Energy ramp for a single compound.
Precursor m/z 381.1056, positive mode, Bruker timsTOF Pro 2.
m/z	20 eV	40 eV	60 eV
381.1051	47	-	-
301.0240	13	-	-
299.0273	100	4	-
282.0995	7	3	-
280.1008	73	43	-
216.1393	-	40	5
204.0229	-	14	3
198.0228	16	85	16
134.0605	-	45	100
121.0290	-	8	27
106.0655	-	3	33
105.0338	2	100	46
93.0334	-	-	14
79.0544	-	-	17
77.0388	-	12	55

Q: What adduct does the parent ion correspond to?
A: [M+H]+
Q: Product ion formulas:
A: 301.0240 C13H9N4OS2+; 299.0273 C10H11N4O3S2+; 280.1008 C14H18NO3S+; 204.0229 C9H6N3OS+; 198.0228 C8H8NO3S+; 105.0338 C7H5O+; 79.0544 C6H7+; 77.0388 C6H5+
Q: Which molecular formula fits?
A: C16H20N4O3S2
Q: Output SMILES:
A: c1(NC(=O)c2ccc(S(=O)(=O)N(C)C3CCCCC3)cc2)nncs1
